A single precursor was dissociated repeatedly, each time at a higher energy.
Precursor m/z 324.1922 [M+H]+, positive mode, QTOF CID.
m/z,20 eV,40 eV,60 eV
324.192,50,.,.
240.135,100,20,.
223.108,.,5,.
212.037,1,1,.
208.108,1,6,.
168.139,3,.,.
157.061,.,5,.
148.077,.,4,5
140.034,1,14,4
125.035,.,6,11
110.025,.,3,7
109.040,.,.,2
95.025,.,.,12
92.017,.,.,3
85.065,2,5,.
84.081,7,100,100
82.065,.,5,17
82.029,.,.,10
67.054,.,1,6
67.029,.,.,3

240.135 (C11H18N3O3+) rules the low-energy spectrum, and 84.081 (C5H10N+) rules the high-energy one.
Neutral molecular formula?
C16H25N3O4
Can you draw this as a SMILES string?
COCc1nocc1C(=O)NC1CCN(C(=O)CC(C)C)CC1
